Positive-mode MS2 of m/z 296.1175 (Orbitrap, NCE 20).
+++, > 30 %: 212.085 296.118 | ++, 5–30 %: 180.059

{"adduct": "[M+H]+", "neutral_mass": "295.1103", "formula": "C12H17N5O2S", "smiles": "CCc1nsc(N2CC(OC)CC2c2nnc(C)o2)n1"}
